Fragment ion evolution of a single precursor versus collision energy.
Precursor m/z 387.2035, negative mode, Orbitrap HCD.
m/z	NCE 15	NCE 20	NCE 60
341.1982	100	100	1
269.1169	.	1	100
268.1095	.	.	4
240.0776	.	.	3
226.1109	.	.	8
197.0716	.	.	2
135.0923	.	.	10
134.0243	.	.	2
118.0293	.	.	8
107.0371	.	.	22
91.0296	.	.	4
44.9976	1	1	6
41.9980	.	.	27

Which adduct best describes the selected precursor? [M+HCOO]-. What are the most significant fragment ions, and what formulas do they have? 341.1982 C19H25N4O2-, 135.0923 C8H11N2-, 41.9980 CNO-. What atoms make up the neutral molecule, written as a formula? C19H26N4O2. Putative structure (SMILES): CN(C)CCOc1ccc(NC(=O)c2n[nH]c3c2CCCCC3)cc1.
